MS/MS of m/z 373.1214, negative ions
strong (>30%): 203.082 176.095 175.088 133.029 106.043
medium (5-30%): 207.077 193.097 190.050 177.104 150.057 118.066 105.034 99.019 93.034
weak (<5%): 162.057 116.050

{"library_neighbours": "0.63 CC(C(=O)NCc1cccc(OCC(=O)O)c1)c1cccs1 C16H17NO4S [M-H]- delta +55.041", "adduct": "[M-H]-", "formula": "C19H22N2O4S", "smiles": "CS(=O)Cc1ccc(CNC(=O)CNC(=O)Cc2ccc(O)cc2)cc1", "instrument": "Bruker timsTOF Pro 2", "collision_energy": "40 eV", "ccs": "196.3"}
